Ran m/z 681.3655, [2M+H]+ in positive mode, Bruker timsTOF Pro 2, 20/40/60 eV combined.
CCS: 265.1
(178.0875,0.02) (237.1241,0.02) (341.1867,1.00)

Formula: C20H24N2O3
Groups: amide, alcohol, benzene ring, pyridine, pyrrolidine
Smiles: OC1CC(c2ccccc2)N(C(=O)c2cc(O)nc(CC(C)C)c2)C1
